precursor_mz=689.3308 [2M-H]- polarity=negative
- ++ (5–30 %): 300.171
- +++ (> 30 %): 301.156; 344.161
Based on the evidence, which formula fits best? C18H23N3O4
Report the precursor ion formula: C36H45N6O8-
Which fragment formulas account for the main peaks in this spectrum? 344.161 C18H22N3O4-; 300.171 C17H22N3O2-
Canonical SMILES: CC1CCCC(OC(C)C(=O)Nc2cccc(-c3noc(=O)[nH]3)c2)C1
Instrument: Bruker timsTOF Pro 2
Energy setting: 60 eV
Collision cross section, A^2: 268.4
